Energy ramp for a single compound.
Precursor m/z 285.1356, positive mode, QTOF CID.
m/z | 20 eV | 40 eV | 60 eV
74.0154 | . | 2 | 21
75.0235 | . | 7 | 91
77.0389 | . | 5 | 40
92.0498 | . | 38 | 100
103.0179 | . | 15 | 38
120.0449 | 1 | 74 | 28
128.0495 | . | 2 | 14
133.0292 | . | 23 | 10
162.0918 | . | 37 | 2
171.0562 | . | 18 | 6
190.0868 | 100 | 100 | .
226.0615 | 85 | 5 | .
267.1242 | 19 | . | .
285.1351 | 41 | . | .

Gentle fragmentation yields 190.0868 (C11H12NO2+) as the main ion, while stronger fragmentation makes 92.0498 (C6H6N+) the main ion.
adduct: [M+H]+
fragments: 267.1242 C15H15N4O+, 226.0615 C12H8N3O2+, 190.0868 C11H12NO2+, 171.0562 C10H7N2O+, 162.0918 C10H12NO+, 133.0292 C8H5O2+, 128.0495 C9H6N+, 120.0449 C7H6NO+
formula: C15H16N4O2
smiles: CCCNC(=O)c1cccc(C(=O)Nc2cnccn2)c1
